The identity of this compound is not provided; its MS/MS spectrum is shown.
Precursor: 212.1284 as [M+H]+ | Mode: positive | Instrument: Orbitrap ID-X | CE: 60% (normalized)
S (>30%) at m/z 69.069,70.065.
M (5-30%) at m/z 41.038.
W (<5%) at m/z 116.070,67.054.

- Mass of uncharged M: 211.1208
- Which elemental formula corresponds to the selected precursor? C11H18NO3+
- Assign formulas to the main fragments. 70.065 C4H8N+; 69.069 C5H9+; 41.038 C3H5+
- Looking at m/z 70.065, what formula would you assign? C4H8N+
- Product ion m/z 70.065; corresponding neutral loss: C7H10O3
- Informative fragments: 70.065 = pyrrolinium (proline/pyrrolidine immonium)
- What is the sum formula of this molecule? C11H17NO3
- rdbe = 4
- Which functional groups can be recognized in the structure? carboxylic acid, amide, pyrrolidine
- Structure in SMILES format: C1(C(=O)O)CCCN1C(=O)C1CCCC1
